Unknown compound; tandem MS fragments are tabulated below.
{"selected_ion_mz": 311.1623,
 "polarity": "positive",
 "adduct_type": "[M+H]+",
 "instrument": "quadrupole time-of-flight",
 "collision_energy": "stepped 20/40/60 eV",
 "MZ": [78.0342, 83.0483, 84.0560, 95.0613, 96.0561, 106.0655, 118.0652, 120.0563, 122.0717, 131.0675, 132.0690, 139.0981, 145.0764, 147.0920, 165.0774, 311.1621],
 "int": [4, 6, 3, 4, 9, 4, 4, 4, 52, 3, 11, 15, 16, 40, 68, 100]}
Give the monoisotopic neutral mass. 310.1542
Product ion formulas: 165.0774 C7H9N4O+; 147.0920 C9H11N2+; 145.0764 C9H9N2+; 139.0981 C6H11N4+; 122.0717 C6H8N3+
Q: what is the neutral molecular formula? C16H18N6O
Which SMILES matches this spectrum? Cn1ccc2ccc(NC(=O)NC3CCc4ncnn4C3)cc21
